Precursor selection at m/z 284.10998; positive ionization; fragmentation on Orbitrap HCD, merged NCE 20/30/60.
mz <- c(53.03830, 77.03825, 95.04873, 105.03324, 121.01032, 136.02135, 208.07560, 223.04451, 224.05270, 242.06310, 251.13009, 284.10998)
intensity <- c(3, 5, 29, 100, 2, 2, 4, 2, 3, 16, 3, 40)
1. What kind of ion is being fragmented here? [M+H-H2O]+
2. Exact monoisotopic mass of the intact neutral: 301.1136
3. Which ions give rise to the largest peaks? 242.06310 C14H12NOS+; 105.03324 C7H5O+; 77.03825 C6H5+
4. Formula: C17H19NO2S
5. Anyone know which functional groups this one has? ketone; alcohol; benzene ring; pyridine
6. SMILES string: CC(C)n1cccc(C(O)CC(=O)c2ccccc2)c1=S
